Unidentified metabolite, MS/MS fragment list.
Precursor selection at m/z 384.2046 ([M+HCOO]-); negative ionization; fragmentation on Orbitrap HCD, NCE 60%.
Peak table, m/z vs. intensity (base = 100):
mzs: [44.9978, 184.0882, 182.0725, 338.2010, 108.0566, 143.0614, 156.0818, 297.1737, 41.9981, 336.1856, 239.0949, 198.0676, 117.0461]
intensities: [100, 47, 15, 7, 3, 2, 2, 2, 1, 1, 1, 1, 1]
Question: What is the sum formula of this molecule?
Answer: C19H25N5O
Question: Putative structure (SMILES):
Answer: c1c(Nc2ccc(C)nn2)cccc1C(=O)NCC1(C)CCNCC1
